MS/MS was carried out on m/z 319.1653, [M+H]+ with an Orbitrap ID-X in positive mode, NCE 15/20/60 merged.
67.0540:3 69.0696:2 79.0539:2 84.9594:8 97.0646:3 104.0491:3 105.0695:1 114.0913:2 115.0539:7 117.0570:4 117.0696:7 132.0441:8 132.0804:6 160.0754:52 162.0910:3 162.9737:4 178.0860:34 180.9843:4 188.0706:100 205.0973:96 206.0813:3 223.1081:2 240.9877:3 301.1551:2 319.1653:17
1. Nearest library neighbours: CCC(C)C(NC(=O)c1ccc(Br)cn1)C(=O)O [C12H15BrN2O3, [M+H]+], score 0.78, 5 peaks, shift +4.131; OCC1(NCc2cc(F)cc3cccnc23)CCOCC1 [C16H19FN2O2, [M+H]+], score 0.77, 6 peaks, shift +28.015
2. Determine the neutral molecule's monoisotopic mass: 318.1580
3. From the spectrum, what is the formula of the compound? C17H22N2O4
4. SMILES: O=C(NC1(CO)CCOCC1)c1cccc(N2CCCC2=O)c1
